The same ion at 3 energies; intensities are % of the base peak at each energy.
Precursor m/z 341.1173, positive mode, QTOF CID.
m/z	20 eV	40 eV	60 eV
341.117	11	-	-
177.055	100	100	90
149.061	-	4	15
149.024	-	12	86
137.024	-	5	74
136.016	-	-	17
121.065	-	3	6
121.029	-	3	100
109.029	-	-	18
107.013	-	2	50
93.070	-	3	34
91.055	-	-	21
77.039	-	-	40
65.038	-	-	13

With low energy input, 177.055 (C10H9O3+) is the prominent product ion; with high energy input, 121.029 (C7H5O2+) is.
1. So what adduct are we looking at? [M+H]+
2. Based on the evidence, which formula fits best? C15H20N2O5S
3. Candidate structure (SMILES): O=S(C)(=O)N1CCN(C(=O)c2ccc3c(c2)OCCCO3)CC1
4. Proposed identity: 1-(3,4-dihydro-2H-1,5-benzodioxepine-7-carbonyl)-4-methanesulfonylpiperazine
